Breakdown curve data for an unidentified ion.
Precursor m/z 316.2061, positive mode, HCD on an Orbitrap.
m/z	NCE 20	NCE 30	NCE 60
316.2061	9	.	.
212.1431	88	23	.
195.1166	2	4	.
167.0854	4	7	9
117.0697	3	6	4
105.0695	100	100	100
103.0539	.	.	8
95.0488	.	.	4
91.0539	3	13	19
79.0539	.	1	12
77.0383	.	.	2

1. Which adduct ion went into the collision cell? [M+H]+
2. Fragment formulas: 212.1431 C15H18N+; 105.0695 C8H9+; 91.0539 C7H7+; 79.0539 C6H7+
3. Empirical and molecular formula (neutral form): C23H25N
4. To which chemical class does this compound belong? Benzene and substituted derivatives / Diphenylmethanes
5. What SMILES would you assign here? CC(NCCC(c1ccccc1)c1ccccc1)c1ccccc1
6. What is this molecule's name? fendiline
